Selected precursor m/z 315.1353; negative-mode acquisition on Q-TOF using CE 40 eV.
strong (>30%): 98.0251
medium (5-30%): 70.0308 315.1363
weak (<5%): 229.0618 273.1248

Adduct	[M-H]-
Candidate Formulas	C17H20N2O4 (+0.9 ppm), C10H17F5N6 (-2.9 ppm), C16H23F2O2P (+7.0 ppm); 47 CHNOPSFCl formulas within 10 ppm
Formula	C17H20N2O4
Smiles	O=C1CC(Cc2ccc(NC(=O)CC3CCCO3)cc2)C(=O)N1
